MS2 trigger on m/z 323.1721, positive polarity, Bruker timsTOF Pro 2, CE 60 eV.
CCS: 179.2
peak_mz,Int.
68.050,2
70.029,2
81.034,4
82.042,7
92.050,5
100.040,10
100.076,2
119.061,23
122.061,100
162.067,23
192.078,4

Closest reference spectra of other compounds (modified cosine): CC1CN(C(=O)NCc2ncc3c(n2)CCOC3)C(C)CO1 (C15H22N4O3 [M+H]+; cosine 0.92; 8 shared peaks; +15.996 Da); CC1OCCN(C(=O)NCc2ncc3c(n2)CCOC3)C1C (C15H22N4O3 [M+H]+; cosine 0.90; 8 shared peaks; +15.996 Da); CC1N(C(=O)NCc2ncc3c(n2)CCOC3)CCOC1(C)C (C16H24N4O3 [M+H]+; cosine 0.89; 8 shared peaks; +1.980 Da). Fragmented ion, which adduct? [M+H]+. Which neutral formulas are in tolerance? C15H22N4O4 (+2.2 ppm), C10H23ClN8O2 (+4.9 ppm), C10H22F4N4O3 (+6.3 ppm), C15H23ClN6 (-7.6 ppm), C15H25ClF2N2O (+7.7 ppm); 27 CHNOPSFCl formulas within 10 ppm. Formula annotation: C15H22N4O4. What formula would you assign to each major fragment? 192.078 C9H10N3O2+; 162.067 C8H8N3O+; 119.061 C7H7N2+; 100.040 C4H6NO2+; 81.034 C5H5O+. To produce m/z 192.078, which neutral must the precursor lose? C6H13NO2. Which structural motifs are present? methoxy; urea; pyrrolidine; pyrimidine. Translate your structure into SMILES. C1COCc2cnc(CNC(=O)N3CC(OC)C(OC)C3)nc21.
